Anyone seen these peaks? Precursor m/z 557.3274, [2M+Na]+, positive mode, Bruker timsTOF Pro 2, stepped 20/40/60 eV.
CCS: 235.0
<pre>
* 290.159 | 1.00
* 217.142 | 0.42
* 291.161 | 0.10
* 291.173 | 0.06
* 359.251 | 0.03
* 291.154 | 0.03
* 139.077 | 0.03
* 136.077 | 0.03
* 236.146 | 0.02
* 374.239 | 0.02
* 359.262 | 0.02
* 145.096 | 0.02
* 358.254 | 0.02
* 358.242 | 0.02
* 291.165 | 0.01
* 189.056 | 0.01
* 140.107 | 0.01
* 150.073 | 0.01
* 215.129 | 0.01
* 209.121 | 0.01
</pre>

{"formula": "C12H21N5O2", "smiles": "CONC(=O)N1CCCC(Cn2nc(C)nc2C)C1"}
